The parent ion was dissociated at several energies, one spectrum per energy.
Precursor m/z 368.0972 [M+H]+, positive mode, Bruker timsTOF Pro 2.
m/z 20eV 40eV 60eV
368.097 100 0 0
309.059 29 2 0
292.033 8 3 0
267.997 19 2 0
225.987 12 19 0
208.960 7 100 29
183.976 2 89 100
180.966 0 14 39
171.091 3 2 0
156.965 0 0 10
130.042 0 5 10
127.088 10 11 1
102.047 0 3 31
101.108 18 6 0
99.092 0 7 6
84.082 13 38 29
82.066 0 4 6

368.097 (C16H23BrN3O2+) rules the low-energy spectrum, and 183.976 (C7H7BrN+) rules the high-energy one.
- Which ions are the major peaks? 309.059 C14H18BrN2O+; 267.997 C11H11BrNO2+; 225.987 C9H9BrNO+; 208.960 C9H6BrO+; 183.976 C7H7BrN+; 180.966 C8H6Br+; 127.088 C6H11N2O+; 101.108 C5H13N2+
- Which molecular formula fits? C16H22BrN3O2
- Molecular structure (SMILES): CC(=O)NC(CC(=O)N1CCCC(N)C1)c1ccc(Br)cc1
